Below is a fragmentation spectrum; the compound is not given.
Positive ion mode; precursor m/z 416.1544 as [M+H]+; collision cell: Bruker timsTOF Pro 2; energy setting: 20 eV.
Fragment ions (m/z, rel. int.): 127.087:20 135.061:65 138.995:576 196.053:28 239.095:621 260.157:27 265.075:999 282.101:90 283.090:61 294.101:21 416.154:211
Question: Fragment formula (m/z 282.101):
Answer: C13H17ClN3O2+
Question: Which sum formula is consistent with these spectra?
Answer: C22H23ClFN3O2
Question: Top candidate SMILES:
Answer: O=C(NC1CC1c1cccc(F)c1)N1CCCN(C(=O)c2ccc(Cl)cc2)CC1
